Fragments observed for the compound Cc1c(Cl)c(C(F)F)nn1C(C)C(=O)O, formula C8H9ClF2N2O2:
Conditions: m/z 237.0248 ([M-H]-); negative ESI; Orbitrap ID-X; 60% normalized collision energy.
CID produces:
76.0000,52
89.0142,55
103.9706,127
143.9894,47
144.9972,1000
165.0034,120
